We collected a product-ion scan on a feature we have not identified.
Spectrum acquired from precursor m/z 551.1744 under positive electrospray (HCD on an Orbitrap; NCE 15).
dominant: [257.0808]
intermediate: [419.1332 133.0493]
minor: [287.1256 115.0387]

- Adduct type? [M+H]+
- Assigned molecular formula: C26H30O13
- Structure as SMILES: Oc1ccc(C(=O)C=Cc2ccc(OC3OC(CO)C(O)C(O)C3OC3OCC(O)(CO)C3O)cc2)c(O)c1
- Substance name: Isoliquiritin apioside
